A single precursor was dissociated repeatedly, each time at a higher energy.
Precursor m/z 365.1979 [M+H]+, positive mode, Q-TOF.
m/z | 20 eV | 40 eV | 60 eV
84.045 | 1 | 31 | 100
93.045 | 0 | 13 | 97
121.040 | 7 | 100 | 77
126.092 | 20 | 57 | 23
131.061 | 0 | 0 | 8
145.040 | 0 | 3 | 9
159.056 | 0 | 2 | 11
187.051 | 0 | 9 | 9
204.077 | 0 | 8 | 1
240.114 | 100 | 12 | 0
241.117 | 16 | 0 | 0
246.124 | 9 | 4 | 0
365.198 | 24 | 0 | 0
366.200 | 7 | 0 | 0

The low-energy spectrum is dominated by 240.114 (C14H14N3O+), the high-energy spectrum by 84.045 (C4H6NO+).
{"fragments": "240.114 C14H14N3O+; 159.056 C9H7N2O+; 126.092 C7H12NO+; 121.040 C6H5N2O+; 93.045 C5H5N2+; 84.045 C4H6NO+", "formula": "C21H24N4O2", "smiles": "CC(C)N1CC(Nc2ncccc2C(=O)N2CCc3ccccc32)CC1=O"}
